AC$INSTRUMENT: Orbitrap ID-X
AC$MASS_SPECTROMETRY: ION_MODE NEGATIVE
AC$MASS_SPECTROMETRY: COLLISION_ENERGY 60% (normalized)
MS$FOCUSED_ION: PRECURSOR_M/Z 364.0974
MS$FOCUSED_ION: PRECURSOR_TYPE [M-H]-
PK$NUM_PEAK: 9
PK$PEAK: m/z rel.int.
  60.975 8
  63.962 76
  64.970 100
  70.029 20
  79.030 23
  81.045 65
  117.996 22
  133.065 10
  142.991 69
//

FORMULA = C16H19N3O5S
SMILES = COc1cccc(C2CCCN2S(=O)(=O)c2cnn(CC(=O)O)c2)c1
